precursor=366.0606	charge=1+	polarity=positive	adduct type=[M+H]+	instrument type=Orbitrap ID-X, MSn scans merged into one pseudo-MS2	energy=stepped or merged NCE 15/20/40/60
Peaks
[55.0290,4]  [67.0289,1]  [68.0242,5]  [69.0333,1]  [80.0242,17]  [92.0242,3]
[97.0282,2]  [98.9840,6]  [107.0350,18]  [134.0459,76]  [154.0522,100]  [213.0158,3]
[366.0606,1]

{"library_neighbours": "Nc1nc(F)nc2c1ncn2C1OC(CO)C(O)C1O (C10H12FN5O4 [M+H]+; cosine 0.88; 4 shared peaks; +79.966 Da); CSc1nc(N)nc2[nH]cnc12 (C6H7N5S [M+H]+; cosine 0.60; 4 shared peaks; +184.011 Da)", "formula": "C10H13FN5O7P", "fragments": "154.0522 C5H5FN5+; 134.0459 C5H4N5+; 98.9840 H4O4P+", "class": "Purine nucleotides / Purine ribonucleotides", "name": "fludarabine phosphate", "smiles": "Nc1nc(F)nc2c1ncn2C1OC(COP(=O)(O)O)C(O)C1O"}
